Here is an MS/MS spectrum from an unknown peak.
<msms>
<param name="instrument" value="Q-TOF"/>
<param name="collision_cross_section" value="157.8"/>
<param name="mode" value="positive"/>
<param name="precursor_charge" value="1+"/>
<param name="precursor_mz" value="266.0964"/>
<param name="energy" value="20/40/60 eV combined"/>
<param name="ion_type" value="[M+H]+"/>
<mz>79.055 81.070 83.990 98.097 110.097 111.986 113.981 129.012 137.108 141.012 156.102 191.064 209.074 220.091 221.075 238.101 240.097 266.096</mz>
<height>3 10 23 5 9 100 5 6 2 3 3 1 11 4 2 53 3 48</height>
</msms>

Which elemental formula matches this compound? C12H15N3O2S
Structure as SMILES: O=C1CN(C(=O)c2cscn2)C2CCCCC2N1
